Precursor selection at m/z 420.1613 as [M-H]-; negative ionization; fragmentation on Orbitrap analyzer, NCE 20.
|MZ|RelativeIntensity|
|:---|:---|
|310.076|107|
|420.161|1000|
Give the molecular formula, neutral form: C21H23N7OS. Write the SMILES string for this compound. Cc1cccc(-c2nc3sc(N4CCCCC4)nn3c2NC(=O)c2ccnn2C)c1.
